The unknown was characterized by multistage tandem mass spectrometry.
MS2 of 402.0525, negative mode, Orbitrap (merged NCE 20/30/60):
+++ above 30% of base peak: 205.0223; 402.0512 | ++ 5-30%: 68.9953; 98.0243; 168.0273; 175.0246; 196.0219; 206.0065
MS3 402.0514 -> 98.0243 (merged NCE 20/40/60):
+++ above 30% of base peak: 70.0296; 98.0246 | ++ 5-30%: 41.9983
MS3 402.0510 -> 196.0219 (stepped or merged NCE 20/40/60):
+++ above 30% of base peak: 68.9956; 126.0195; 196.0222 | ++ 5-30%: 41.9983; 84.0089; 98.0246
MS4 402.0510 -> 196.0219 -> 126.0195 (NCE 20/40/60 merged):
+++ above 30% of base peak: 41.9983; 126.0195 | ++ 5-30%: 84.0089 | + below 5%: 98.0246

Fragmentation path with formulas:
C13H10F6N3O5- -(C9H6F6N2O3)-> C4H4NO2-
{"adduct": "[M-H]-", "formula": "C13H11F6N3O5", "smiles": "CC(O)(CNC(=O)C(F)(F)F)C(=O)Nc1ccc([N+](=O)[O-])c(C(F)(F)F)c1", "name": "Topilutamide"}
